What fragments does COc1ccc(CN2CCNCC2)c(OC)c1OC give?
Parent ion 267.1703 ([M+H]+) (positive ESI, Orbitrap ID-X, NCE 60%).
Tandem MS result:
# large (above 30% of base peak)
91.0540; 136.0517; 151.0388; 166.0622
# medium (5-30%)
65.0384; 78.0462; 95.0490; 106.0412; 108.0568; 121.0282; 135.0439; 165.0545
# small (below 5%)
105.0333; 107.0490; 109.0646; 123.0803
